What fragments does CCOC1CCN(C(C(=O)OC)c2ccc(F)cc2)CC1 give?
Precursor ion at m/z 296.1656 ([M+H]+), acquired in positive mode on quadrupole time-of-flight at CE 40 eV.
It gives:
167.0508:6 139.0559:100 123.0243:2 111.0607:3 109.0453:15 91.0541:2
CCS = 168.3
